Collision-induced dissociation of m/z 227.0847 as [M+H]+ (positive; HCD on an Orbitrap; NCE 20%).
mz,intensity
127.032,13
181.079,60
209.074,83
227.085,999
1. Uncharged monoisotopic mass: 226.0776
2. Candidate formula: C10H14N2O2S
3. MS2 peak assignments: 209.074 C10H13N2OS+; 181.079 C9H13N2S+
4. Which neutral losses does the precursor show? H2O (water) to 209.074; CH2O2 (formic acid (or H2O + CO)) to 181.079
5. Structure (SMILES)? Cc1csc(N2CCC(C(=O)O)CC2)n1
